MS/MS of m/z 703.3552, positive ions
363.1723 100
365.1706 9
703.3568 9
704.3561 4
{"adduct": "[2M+Na]+", "neutral_mass": "340.1821", "formula": "C17H28N2O3S", "rdbe": "5", "instrument": "Bruker timsTOF Pro 2", "collision_energy": "20 eV", "ccs": "266.1"}
